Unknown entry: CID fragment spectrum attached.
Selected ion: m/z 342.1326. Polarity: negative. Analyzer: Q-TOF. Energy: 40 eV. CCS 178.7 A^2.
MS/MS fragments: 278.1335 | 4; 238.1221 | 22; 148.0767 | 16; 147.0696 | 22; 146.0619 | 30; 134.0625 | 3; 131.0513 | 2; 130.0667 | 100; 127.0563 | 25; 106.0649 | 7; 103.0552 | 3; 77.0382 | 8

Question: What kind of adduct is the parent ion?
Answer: [M-H]-
Question: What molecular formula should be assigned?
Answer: C17H20F3NO3
Question: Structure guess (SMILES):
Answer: O=C(CCc1ccc(C(=O)O)cc1)NC1CCCCC1C(F)(F)F
